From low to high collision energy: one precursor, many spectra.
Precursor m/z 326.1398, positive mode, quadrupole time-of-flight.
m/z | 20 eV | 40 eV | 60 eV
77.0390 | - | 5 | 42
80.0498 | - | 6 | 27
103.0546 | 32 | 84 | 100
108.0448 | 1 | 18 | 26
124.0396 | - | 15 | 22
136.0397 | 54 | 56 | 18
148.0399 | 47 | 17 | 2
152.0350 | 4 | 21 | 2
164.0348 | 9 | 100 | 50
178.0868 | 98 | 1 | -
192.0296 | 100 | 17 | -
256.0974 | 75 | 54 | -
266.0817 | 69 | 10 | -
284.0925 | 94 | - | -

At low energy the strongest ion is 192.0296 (C9H6NO4+), but at high energy 103.0546 (C8H7+) outgrows it.
1. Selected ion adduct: [M+H]+
2. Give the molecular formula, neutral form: C19H19NO4
3. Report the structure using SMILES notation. CC(C)Oc1ccc(C(=O)O)cc1NC(=O)C1Cc2ccccc21
4. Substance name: 3-{bicyclo[4.2.0]octa-1,3,5-triene-7-amido}-4-(propan-2-yloxy)benzoic acid
